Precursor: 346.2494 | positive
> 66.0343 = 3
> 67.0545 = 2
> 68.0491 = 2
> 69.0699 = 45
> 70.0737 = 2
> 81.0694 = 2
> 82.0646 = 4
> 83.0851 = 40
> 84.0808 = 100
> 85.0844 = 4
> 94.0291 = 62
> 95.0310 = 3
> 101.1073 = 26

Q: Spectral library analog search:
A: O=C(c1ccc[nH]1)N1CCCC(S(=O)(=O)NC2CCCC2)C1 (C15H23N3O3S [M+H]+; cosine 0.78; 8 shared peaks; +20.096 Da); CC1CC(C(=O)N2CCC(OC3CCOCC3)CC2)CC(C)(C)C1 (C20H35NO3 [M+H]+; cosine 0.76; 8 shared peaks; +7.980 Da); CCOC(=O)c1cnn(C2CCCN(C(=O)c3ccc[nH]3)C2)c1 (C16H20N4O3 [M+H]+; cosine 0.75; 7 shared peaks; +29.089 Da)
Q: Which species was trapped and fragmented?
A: [M+H]+
Q: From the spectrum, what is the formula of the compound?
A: C20H31N3O2
Q: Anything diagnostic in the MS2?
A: 84.0808 = tetrahydropyridinium (piperidine type)
Q: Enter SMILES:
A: CC(C)C1CCC(C(=O)N2CCC(NC(=O)c3ccc[nH]3)CC2)CC1
Q: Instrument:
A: Bruker timsTOF Pro 2
Q: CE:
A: 60 eV
Q: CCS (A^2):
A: 194.5
